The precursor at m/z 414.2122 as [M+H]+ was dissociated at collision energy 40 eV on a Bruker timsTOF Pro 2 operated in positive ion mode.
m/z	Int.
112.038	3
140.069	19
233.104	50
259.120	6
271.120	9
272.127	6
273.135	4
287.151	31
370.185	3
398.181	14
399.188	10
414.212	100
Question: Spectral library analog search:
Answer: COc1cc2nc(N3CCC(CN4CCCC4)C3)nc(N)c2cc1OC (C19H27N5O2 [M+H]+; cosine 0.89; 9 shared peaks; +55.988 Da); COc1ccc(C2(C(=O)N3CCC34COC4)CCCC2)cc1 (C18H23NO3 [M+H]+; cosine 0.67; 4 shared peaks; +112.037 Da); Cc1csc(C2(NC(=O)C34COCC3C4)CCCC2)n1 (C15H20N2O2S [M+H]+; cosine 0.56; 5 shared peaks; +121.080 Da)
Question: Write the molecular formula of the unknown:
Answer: C19H26F3N5O2
Question: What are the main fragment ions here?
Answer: 287.151 C15H19N4O2+, 233.104 C11H13N4O2+, 140.069 C5H9F3N+
Question: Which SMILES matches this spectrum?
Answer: CCN(CC1CCN(c2nc(N)c3cc(OC)c(OC)cc3n2)C1)CC(F)(F)F
